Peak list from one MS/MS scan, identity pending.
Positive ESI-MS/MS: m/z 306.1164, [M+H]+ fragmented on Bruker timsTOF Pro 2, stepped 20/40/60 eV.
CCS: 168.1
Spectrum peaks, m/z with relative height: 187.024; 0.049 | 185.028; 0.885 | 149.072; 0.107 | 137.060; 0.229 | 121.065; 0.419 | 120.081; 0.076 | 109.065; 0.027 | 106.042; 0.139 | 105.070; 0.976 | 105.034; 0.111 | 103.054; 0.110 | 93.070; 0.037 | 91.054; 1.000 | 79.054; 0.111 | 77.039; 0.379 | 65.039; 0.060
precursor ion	C16H20NO3S+
formula	C16H19NO3S
rdbe	8
smiles	C(Cc1ccccc1)NS(=O)(=O)c1ccc(OC)c(C)c1
